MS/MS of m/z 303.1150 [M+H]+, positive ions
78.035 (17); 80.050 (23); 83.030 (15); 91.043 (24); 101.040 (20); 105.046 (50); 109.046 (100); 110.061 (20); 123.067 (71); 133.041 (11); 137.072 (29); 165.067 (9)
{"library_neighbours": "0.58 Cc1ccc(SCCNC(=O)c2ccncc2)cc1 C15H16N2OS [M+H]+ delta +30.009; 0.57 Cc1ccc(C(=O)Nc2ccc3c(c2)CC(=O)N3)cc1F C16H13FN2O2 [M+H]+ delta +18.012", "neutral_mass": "302.1067", "formula": "C16H15FN2O3", "precursor_ion": "C16H16FN2O3+", "diagnostic_ions": "109.046 = fluorobenzyl", "rdbe": "10", "groups": "amide; methoxy; benzene ring; pyridine; aryl fluoride", "smiles": "COc1cc(CNC(=O)C2Cc3cc(F)ccc3O2)ccn1", "instrument": "Bruker timsTOF Pro 2", "collision_energy": "60 eV"}
